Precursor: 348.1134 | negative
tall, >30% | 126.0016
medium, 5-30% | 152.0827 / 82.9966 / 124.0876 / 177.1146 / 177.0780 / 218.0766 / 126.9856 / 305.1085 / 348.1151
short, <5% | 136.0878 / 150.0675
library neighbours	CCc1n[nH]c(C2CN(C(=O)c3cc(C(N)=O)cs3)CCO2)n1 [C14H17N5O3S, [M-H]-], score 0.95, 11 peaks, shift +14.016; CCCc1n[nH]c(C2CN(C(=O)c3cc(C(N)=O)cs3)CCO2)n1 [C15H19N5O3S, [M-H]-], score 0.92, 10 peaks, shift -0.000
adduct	[M-H]-
formula	C15H19N5O3S
fragments	305.1085 C14H17N4O2S-, 177.1146 C9H13N4-, 177.0780 C8H9N4O-, 152.0827 C7H10N3O-, 136.0878 C7H10N3-, 126.0016 C5H4NOS-, 124.0876 C6H10N3-, 82.9966 C4H3S-
smiles	CC(C)c1n[nH]c(C2CN(C(=O)c3cc(C(N)=O)cs3)CCO2)n1
instrument	Bruker timsTOF Pro 2
collision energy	40 eV
ccs	175.8
